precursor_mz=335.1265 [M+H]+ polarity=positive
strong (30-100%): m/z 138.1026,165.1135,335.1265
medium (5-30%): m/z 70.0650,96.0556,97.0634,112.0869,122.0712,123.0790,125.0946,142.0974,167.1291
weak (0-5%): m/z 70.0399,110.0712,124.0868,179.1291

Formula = C16H19ClN4O2
Fragments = 167.1291 C8H15N4+; 165.1135 C8H13N4+; 138.1026 C7H12N3+; 125.0946 C6H11N3+; 122.0712 C6H8N3+; 112.0869 C5H10N3+; 97.0634 C4H7N3+; 96.0556 C4H6N3+
Rdbe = 9
Instrument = Orbitrap ID-X, MSn scans merged into one pseudo-MS2
Collision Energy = stepped or merged NCE 20/40/45/60
